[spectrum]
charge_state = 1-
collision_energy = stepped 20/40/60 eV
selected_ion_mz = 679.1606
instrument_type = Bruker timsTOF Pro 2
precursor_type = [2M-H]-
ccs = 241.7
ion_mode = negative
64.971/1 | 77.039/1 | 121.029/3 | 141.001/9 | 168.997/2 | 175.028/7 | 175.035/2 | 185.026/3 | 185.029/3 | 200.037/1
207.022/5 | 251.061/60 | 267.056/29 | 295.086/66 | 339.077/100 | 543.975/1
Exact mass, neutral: 340.0841
Which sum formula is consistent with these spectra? C13H16N4O5S
PRECURSOR_FORMULA: C26H31N8O10S2-
Main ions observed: 339.077 C13H15N4O5S-, 251.061 C10H11N4O2S-, 141.001 C6H5O2S-
Substructures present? carboxylic acid; sulfonamide; benzene ring
Output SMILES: c1cc(S(=O)(=O)NCc2cnnn2C)cc(C(=O)O)c1OCC
Which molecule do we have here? 2-ethoxy-5-{[(1-methyl-1H-1,2,3-triazol-5-yl)methyl]sulfamoyl}benzoic acid
